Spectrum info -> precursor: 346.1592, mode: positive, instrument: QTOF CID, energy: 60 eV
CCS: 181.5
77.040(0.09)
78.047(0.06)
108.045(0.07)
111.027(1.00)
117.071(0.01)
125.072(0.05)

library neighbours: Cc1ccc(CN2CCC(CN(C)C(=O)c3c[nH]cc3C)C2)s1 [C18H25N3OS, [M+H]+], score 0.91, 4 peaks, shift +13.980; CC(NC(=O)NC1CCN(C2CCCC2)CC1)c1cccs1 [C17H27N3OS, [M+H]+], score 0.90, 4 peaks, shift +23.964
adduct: [M+H]+
candidate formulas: C13H18F3N7O (-1.6 ppm), C18H23N3O2S (+2.4 ppm), C13H29FNO4PS (-5.7 ppm); 58 CHNOPSFCl formulas within 10 ppm
formula: C18H23N3O2S
fragments: 125.072 C6H9N2O+; 111.027 C6H7S+; 108.045 C6H6NO+; 77.040 C6H5+
smiles: CC(=O)NCc1cc(OC2CCN(Cc3ccc(C)s3)C2)ccn1
name: N-{[4-({1-[(5-methylthiophen-2-yl)methyl]pyrrolidin-3-yl}oxy)pyridin-2-yl]methyl}acetamide
